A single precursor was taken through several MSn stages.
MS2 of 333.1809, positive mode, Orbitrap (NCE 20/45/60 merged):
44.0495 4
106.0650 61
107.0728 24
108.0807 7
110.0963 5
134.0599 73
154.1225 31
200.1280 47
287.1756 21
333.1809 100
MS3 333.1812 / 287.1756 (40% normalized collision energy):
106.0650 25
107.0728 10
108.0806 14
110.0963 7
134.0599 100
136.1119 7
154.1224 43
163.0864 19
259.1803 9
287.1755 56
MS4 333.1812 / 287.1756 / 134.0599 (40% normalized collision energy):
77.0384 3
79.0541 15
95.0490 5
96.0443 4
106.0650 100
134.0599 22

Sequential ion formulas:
C18H25N2O4+, minus CH2O2 gives C17H23N2O2+, minus C9H15NO gives C8H8NO+
{"adduct": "[M+H]+", "formula": "C18H24N2O4", "smiles": "Cc1ccncc1CC(=O)N1CCC(C2CCC(C(=O)O)O2)CC1"}
